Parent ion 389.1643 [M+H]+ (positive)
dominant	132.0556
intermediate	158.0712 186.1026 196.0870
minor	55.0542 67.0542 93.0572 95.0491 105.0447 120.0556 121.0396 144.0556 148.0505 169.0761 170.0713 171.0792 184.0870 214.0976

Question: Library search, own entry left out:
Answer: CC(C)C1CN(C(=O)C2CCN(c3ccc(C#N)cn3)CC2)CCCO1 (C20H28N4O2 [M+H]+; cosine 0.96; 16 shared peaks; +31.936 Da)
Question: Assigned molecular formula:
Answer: C19H24N4O3S
Question: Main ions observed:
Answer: 214.0976 C12H12N3O+; 196.0870 C12H10N3+; 186.1026 C11H12N3+; 184.0870 C11H10N3+; 158.0712 C9H8N3+; 132.0556 C7H6N3+; 67.0542 C5H7+; 55.0542 C4H7+
Question: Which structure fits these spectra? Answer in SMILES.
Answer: N#Cc1ccc(N2CCC(C(=O)N(C3CC3)C3CCS(=O)(=O)C3)CC2)nc1
Question: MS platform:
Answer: Orbitrap ID-X
Question: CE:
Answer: NCE 60
